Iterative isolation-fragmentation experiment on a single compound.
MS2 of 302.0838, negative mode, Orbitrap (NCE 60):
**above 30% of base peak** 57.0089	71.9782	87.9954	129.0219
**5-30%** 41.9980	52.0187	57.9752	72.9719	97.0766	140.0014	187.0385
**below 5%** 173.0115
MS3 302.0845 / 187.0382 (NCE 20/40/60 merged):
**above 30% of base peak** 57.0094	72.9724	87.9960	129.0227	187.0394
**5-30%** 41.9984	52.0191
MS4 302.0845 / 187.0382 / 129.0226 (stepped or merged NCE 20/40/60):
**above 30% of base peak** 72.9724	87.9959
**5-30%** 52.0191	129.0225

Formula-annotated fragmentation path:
C11H17ClN5OS-, minus C5H9NS gives C6H8ClN4O-, minus CH2N2O gives C5H6ClN2-
- Precursor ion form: [M-H]-
- So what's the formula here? C11H18ClN5OS
- What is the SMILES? CCCCNC(=S)NNC(=O)c1c(Cl)c(C)nn1C
